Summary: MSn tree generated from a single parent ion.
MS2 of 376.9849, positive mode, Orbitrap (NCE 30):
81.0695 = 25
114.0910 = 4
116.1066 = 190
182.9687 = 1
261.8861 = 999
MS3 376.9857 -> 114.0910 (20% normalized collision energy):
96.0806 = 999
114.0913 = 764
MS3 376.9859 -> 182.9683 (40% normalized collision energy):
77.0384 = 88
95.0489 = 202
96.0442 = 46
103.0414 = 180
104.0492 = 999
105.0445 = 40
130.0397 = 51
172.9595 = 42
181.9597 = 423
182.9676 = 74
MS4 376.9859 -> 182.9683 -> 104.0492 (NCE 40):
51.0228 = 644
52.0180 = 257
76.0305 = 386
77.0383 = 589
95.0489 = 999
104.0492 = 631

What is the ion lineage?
C13H19Br2N2O+ -(C7H7Br2N)-> C6H12NO+
C13H19Br2N2O+ -(C6H13BrNO)-> C7H6BrN+
{"adduct": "[M+H]+", "formula": "C13H18Br2N2O", "class": "Benzene and substituted derivatives / Phenylmethylamines", "smiles": "Nc1c(Br)cc(Br)cc1CNC1CCC(O)CC1"}
